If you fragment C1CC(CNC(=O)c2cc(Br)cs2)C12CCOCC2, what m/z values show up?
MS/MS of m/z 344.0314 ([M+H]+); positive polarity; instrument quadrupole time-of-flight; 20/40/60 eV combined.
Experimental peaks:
# ProductMz, Abund, Annotation
77.040, 5, C6H5+
79.056, 5, C6H7+
81.988, 3, C4H2S+
91.055, 3, C7H7+
93.071, 6, C7H9+
95.086, 8, C7H11+
109.102, 3, C8H13+
116.934, 4, 
121.102, 15, C9H13+
139.112, 3, C9H15O+
160.907, 8, C4H2BrS+
188.901, 100, C5H2BrOS+
205.928, 15, C5H5BrNOS+
217.928, 6, C6H5BrNOS+
344.032, 47, C14H19BrNO2S+
